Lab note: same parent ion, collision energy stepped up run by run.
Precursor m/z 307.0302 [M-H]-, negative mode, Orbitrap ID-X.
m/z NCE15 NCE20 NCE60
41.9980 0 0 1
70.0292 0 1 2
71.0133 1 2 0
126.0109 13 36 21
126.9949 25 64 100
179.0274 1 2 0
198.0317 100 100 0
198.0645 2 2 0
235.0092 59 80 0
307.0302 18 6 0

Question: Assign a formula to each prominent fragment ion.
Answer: 198.0317 C9H9ClNO2-
Question: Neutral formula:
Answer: C14H13ClN2O2S
Question: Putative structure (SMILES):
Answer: CC(Oc1ccc(Cl)cc1)C(=O)NN=Cc1ccsc1
